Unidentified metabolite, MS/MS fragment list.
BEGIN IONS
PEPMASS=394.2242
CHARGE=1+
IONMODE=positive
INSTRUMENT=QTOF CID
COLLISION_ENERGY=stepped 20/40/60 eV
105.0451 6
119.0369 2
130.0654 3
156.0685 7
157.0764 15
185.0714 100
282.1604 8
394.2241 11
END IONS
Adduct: [M+H]+
Formula: C22H27N5O2
Smiles: CC(C)c1nc(C2CCCCCN2C(=O)c2nc(C3CC3)n3ccccc23)no1
